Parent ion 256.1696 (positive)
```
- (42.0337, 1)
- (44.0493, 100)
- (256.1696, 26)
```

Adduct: [M+H]+
Neutral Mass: 255.1623
Candidate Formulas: C17H21NO (0.0 ppm), C7H19F2N7O (+1.6 ppm), C14H22FNO2 (-4.4 ppm); 4 CHNOPSFCl formulas within 5 ppm
Formula: C17H21NO
Instrument: Orbitrap ID-X
Collision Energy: NCE 20
